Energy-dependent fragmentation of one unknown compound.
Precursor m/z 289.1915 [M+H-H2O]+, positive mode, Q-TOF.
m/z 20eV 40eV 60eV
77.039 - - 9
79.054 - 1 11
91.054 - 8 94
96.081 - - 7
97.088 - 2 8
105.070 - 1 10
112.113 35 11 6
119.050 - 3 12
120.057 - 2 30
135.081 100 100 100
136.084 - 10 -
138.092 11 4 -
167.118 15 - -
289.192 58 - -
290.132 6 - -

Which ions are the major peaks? 167.118 C9H15N2O+, 138.092 C8H12NO+, 135.081 C9H11O+, 120.057 C8H8O+, 119.050 C8H7O+, 112.113 C7H14N+, 105.070 C8H9+, 91.054 C7H7+
Proposed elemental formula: C17H26N2O3
Which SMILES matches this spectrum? COc1ccc(CNC(=O)N2CCCC2C(C)(C)O)cc1C
